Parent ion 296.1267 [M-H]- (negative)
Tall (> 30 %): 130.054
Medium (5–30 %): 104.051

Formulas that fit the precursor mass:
C14H15N7O (+0.6 ppm), C13H19F4NO2 (-4.1 ppm), C11H21F2N3O2S (+5.8 ppm); 27 CHNOPSFCl formulas within 10 ppm
Formula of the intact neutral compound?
C14H15N7O
MS2 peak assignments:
104.051 C7H6N-
Compute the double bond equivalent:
11
Functional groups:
amide; benzene ring; pyrazole
Molecular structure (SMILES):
Cc1cc(NC(=O)Cc2ccc(-n3cnnn3)cc2)n(C)n1
Known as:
N-(1,3-dimethyl-1H-pyrazol-5-yl)-2-[4-(1H-1,2,3,4-tetrazol-1-yl)phenyl]acetamide
Instrument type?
Bruker timsTOF Pro 2
Energy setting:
40 eV
CCS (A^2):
177.9
